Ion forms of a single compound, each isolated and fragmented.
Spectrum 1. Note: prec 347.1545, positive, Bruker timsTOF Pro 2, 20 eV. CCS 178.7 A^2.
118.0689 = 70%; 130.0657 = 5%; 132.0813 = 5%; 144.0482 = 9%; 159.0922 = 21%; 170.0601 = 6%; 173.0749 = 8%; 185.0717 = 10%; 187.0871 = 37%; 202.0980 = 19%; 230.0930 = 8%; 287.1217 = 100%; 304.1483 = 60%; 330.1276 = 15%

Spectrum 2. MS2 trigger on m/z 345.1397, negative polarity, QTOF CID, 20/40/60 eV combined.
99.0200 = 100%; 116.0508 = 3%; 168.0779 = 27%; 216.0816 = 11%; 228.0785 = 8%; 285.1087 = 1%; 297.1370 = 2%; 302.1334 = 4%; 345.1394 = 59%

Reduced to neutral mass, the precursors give 346.1472 from 347.1545 as [M+H]+, 346.1470 from 345.1397 as [M-H]-.
- What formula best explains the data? C17H22N4O2S
- Top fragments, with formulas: from the [M-H]- precursor, 302.1334 C16H20N3OS-; 228.0785 C12H10N3O2-; 168.0779 C7H10N3O2-; 116.0508 C8H6N-; 99.0200 C3H3N2O2-
- Best-matching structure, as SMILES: CSC1CCN(C(=O)C(Cc2c[nH]c3ccccc23)NC(N)=O)C1
